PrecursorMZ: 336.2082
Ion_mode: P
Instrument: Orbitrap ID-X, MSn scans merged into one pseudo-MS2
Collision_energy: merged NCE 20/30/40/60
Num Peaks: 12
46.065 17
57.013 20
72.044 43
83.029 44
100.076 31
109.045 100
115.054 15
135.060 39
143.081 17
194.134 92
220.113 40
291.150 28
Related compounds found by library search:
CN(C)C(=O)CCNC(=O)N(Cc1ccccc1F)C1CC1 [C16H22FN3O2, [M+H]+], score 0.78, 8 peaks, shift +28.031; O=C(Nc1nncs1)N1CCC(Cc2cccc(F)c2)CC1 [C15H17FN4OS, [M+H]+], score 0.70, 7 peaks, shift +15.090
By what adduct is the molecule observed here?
[M+H]+
Elemental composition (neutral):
C18H26FN3O2
Any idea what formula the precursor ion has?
C18H27FN3O2+
Class-specific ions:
109.045 = fluorobenzyl
Propose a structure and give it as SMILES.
CN(C)C(=O)CCNC(=O)N1CCC(Cc2cccc(F)c2)CC1
